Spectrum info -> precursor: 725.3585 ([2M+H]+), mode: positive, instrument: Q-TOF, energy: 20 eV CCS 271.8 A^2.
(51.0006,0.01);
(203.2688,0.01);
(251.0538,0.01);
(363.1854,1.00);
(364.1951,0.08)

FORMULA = C18H23FN4O3
PRECURSOR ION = C36H47F2N8O6+
